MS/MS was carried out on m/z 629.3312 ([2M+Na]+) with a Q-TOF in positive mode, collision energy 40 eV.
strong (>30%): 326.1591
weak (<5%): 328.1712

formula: C15H21N5O2
fragments: 326.1591 C15H21N5NaO2+
